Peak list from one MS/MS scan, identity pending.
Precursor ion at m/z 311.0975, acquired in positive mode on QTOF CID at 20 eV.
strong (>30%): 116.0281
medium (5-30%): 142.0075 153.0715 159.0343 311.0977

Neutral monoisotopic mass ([M+H]+): 311.0975 - 1.0073 = 310.0902 Da
Neutral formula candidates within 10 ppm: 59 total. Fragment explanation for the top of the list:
C7H14F4N4O5 +0.6 ppm, 100%
C13H15FN4O2S +0.8 ppm, 100%
C16H14N4OS +4.5 ppm, 100%
C13H18N4OS2 -6.4 ppm, 100%
Fragment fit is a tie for C13H15FN4O2S and C7H14F4N4O5. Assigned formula C13H15FN4O2S (+0.8 ppm, RDBE 8).
Can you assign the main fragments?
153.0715 C9H10FO+, loss of C4H6N4OS
142.0075 C4H4N3OS+, loss of C9H12FNO
116.0281 C3H6N3S+, loss of C10H10FNO2
The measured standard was 1-[1-(3-fluoro-4-methoxyphenyl)ethyl]-3-(5-methyl-1,3,4-thiadiazol-2-yl)urea (C13H15FN4O2S), SMILES COc1ccc(C(C)NC(=O)Nc2nnc(C)s2)cc1F.
